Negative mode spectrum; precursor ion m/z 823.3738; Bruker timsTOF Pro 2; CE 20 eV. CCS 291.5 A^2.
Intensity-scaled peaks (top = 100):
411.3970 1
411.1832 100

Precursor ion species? [2M-H]-
Molecular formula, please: C25H24N4O2
Peak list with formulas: 411.1832 C25H23N4O2-
